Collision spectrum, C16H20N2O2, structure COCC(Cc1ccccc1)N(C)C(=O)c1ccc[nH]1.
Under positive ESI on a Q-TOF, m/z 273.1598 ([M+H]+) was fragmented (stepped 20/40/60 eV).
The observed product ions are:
Major, above 30% of base peak at m/z 91.055 [C7H7+]	180.139 [C11H18NO+].
Moderate, 5-30% at m/z 94.029 [C5H4NO+]	117.070 [C9H9+]	148.113 [C10H14N+]	241.134 [C15H17N2O+].
Minor, below 5% at m/z 115.055 [C9H7+].
